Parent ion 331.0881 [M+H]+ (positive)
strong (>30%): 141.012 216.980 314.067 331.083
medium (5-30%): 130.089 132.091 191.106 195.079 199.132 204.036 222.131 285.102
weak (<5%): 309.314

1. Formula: C14H19ClN2O3S
2. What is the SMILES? CC1CN(C(=O)c2cc(S(C)(=O)=O)ccc2Cl)CC(C)N1
3. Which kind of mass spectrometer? Bruker timsTOF Pro 2
4. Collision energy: 20/40/60 eV combined
5. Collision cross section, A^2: 197.6
